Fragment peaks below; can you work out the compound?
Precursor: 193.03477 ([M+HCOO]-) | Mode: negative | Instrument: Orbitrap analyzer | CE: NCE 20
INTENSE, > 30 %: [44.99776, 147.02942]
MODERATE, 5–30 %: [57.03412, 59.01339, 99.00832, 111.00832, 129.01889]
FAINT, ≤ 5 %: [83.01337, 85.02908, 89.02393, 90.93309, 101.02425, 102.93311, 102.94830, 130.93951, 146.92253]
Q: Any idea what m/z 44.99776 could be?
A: CHO2-
Q: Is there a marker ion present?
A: 59.01339 = acetate or sugar cross-ring ion
Q: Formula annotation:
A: C5H8O5
Q: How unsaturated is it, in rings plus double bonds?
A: 2
Q: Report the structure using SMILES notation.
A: O=C1OC(CO)C(O)C1O
Q: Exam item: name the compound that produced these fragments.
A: D-Ribono-1,4-lactone
